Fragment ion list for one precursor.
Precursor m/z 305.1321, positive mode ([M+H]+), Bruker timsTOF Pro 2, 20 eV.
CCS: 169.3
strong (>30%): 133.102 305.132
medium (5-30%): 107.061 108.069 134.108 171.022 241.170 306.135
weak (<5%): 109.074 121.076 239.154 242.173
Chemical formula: C16H20N2O2S. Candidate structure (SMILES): Cc1cccnc1NS(=O)(=O)c1c(C)c(C)cc(C)c1C.
